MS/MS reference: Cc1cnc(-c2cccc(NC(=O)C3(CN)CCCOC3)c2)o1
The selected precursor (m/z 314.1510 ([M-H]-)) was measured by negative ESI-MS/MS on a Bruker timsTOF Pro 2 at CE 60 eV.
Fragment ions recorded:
* 82.0307 -> 30 [C4H4NO-];
* 104.0497 -> 2 [C7H6N-];
* 117.0448 -> 100;
* 173.0717 -> 48 [C10H9N2O-]
Collision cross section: 183.1
